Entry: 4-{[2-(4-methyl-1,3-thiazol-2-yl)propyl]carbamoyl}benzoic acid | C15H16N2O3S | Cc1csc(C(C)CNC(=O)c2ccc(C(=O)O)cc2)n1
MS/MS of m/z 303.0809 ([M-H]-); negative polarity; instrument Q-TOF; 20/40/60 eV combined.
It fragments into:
[
303.082  100
126.038  66
120.045  61
70.997  16
187.088  13
259.092  12
85.000  3
111.014  2
]
